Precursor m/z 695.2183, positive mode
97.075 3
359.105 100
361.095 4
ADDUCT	[2M+Na]+
FORMULA	C16H20N2O4S
GROUPS	sulfonamide; benzene ring; pyridine
SMILES	CCOc1ccc(S(=O)(=O)NCc2ccccn2)cc1OCC
INSTRUMENT	Bruker timsTOF Pro 2
COLLISION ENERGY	60 eV
CCS	274.1
